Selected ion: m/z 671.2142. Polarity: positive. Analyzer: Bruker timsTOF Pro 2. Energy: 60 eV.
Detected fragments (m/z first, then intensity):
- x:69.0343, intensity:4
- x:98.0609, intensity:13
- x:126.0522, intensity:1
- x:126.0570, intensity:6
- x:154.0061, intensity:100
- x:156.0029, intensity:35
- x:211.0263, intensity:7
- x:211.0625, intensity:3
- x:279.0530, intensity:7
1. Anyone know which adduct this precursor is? [2M+H]+
2. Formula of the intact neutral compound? C16H18ClN3O3
3. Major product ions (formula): 279.0530 C13H12ClN2O3+, 154.0061 C7H5ClNO+, 98.0609 C5H8NO+
4. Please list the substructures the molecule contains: amide; benzene ring; aryl chloride
5. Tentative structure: O=C(CNC(=O)C1CC1)Nc1ccc(C(=O)NC2CC2)c(Cl)c1
